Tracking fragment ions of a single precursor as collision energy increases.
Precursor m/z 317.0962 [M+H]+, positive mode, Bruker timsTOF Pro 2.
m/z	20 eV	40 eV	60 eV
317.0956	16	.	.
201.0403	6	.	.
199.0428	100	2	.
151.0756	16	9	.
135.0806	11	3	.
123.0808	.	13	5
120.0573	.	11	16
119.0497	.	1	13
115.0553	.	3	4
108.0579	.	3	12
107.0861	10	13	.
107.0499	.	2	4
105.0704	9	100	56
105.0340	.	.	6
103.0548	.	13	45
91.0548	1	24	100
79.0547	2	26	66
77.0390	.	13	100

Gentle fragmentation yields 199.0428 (C9H11O3S+) as the main ion, while stronger fragmentation makes 91.0548 (C7H7+) the main ion.
1. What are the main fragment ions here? 199.0428 C9H11O3S+, 135.0806 C9H11O+, 123.0808 C8H11O+, 120.0573 C8H8O+, 119.0497 C8H7O+, 107.0861 C8H11+, 105.0704 C8H9+, 103.0548 C8H7+
2. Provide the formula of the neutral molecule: C16H16N2O3S
3. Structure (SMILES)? COc1cc(C)c(C)cc1S(=O)(=O)n1cnc2ccccc21
4. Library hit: 1-(2-methoxy-4,5-dimethylbenzenesulfonyl)-1H-1,3-benzodiazole
